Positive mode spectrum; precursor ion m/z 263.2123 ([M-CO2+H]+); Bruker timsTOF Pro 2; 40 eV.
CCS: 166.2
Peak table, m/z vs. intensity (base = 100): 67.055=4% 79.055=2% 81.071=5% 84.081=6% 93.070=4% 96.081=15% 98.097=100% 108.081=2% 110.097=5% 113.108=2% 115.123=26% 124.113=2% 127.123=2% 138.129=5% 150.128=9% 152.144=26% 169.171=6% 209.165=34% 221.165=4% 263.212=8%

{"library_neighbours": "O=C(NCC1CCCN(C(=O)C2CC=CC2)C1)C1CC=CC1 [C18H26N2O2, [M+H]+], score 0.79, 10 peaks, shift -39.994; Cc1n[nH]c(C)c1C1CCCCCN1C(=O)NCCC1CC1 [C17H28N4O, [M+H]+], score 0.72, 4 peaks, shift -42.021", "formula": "C17H26N2O3", "precursor_ion": "C16H27N2O+", "smiles": "C1=CCC(C(=O)O)(C(=O)NCC2CCCN(CC3CC3)C2)C1", "name": "1-({[1-(cyclopropylmethyl)piperidin-3-yl]methyl}carbamoyl)cyclopent-3-ene-1-carboxylic acid"}
